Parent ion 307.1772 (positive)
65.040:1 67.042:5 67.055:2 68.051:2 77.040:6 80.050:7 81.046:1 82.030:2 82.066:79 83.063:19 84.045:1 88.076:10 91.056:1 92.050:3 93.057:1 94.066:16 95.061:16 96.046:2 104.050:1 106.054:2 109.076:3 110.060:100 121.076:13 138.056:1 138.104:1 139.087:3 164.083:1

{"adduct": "[M+H]+", "candidate_formulas": "C15H22N4O3 (+2.4 ppm), C15H30O2S2 (+3.9 ppm), C15H22F4N2 (-6.5 ppm); 15 CHNOPSFCl formulas within 10 ppm", "formula": "C15H22N4O3", "fragments": "110.060 C6H8NO+; 94.066 C6H8N+; 82.066 C5H8N+", "groups": "amide, lactam, methoxy, pyrazole", "smiles": "C(=O)(C1CC(=O)N(CCOC)C1)N1CC(n2cc(C)cn2)C1", "instrument": "Bruker timsTOF Pro 2", "collision_energy": "60 eV", "ccs": "173.5"}
